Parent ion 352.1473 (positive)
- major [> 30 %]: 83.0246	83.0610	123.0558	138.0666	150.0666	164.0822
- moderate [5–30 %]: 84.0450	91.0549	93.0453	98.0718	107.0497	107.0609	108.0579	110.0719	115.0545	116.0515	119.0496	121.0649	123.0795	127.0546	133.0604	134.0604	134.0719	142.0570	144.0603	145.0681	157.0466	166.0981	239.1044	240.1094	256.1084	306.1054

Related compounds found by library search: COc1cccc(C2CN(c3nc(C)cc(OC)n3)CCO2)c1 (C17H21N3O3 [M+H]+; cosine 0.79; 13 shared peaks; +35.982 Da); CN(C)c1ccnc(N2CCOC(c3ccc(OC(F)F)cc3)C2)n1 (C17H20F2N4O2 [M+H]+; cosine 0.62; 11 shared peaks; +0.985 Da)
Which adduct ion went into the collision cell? [M+H]+
Formulas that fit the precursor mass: C18H23FNO3P (+0.2 ppm), C17H19F2N3O3 (+1.6 ppm), C13H23F5NO2P (+3.9 ppm), C16H21N3O6 (-8.6 ppm); 66 CHNOPSFCl formulas within 10 ppm
Proposed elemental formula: C17H19F2N3O3
Which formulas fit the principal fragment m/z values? 306.1054 C15H14F2N3O2+, 164.0822 C8H10N3O+, 150.0666 C7H8N3O+, 138.0666 C6H8N3O+, 123.0558 C6H7N2O+, 107.0497 C7H7O+, 84.0450 C4H6NO+, 83.0610 C4H7N2+
Degrees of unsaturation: 9
Annotated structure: COc1cc(C)nc(N2CCOC(c3ccc(OC(F)F)cc3)C2)n1
Instrument: Bruker timsTOF Pro 2
Which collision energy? 60 eV
CCS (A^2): 181.1
